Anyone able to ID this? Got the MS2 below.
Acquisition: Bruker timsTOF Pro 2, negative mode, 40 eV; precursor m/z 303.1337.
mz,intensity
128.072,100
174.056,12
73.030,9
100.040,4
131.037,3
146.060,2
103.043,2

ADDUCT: [M-H]-
FORMULA: C16H20N2O4
SMILES: CC(=O)Nc1ccc(CC(=O)N(C2CC2)C(C)C(=O)O)cc1
